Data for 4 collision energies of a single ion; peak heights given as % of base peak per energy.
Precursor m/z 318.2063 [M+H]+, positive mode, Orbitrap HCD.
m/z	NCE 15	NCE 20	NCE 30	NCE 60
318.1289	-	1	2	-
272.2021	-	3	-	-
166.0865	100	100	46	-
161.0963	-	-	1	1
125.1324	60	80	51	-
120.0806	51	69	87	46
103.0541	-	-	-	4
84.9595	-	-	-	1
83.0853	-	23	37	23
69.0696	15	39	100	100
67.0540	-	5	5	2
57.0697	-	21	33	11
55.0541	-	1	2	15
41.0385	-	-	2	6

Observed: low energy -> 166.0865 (C9H12NO2+) base peak; high energy -> 69.0696 (C5H9+) base peak.
fragments	166.0865 C9H12NO2+, 125.1324 C9H17+, 120.0806 C8H10N+, 83.0853 C6H11+, 69.0696 C5H9+, 57.0697 C4H9+, 55.0541 C4H7+
formula	C19H27NO3
class	Carboxylic acids and derivatives / Amino acids, peptides, and analogues
smiles	CC(C)C1CCC(C(=O)NC(Cc2ccccc2)C(=O)O)CC1
name	nateglinide
